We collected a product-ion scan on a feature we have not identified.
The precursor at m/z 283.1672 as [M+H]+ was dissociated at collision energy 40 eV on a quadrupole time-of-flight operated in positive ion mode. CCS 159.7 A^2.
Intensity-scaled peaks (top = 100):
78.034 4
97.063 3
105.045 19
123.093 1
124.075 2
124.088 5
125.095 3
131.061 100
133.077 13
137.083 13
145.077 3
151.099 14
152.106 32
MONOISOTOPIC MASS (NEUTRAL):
282.1593
Looking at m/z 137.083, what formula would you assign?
C6H9N4+
How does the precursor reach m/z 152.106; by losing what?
C8H7N2
Molecular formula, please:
C15H18N6
RDBE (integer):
10
Annotated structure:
CCc1nnc2n1CCN(Cc1cn3ccccc3n1)C2
